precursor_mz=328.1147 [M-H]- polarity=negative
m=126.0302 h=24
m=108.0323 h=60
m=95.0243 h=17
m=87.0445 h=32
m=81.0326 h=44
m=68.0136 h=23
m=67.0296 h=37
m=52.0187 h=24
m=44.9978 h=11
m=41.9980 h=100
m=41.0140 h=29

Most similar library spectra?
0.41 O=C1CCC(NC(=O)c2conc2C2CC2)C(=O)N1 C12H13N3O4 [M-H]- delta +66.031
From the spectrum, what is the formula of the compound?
C13H19N3O7
Likely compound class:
Nucleosides, nucleotides, and analogues / Pyrimidine nucleosides
Deduced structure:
CC(C)C(=O)OCC1OC(n2ccc(NO)nc2=O)C(O)C1O
Instrument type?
Orbitrap ID-X
Collision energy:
NCE 60
